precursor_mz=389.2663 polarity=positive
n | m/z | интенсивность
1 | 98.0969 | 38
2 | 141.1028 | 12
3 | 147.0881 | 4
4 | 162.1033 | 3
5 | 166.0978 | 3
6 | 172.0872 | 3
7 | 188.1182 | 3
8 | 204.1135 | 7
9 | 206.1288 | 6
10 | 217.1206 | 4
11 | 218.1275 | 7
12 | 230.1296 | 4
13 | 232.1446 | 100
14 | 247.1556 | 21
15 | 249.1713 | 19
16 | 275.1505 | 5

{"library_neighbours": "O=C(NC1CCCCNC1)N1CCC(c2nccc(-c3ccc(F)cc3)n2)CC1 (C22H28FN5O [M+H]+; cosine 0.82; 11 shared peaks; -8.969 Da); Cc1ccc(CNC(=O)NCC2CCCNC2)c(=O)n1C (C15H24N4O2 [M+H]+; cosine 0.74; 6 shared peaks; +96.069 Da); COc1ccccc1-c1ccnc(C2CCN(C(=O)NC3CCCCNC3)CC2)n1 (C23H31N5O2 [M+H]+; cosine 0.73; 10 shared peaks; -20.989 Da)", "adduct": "[M+H]+", "formula": "C20H32N6O2", "fragments": "249.1713 C13H21N4O+, 247.1556 C13H19N4O+, 232.1446 C13H18N3O+, 141.1028 C7H13N2O+, 98.0969 C6H12N+", "smiles": "O=C(NC1CCCCNC1)N1CCC(c2nccc(N3CCOCC3)n2)CC1", "instrument": "Bruker timsTOF Pro 2", "collision_energy": "60 eV", "ccs": "204.6"}
